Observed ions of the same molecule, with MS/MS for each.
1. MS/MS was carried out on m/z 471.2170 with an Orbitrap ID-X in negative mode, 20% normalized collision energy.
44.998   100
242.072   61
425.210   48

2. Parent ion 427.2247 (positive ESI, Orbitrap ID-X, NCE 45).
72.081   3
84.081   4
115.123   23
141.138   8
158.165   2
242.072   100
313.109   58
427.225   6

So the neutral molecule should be 426.2188 from 471.2170 as [M+HCOO]-; 426.2174 from 427.2247 as [M+H]+.
- Which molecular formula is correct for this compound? C22H27FN6O2
- Major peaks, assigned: from the [M+HCOO]- precursor, 425.210 C22H26FN6O2-
- Connectivity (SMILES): CCN1CCN(CCNC(=O)Cn2c(=O)n(-c3ccc(F)cc3)c3ncccc32)CC1
- Structure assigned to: N-[2-(4-ETHYLPIPERAZIN-1-YL)ETHYL]-2-[3-(4-FLUOROPHENYL)-2-OXO-1H,2H,3H-IMIDAZO[4,5-B]PYRIDIN-1-YL]ACETAMIDE
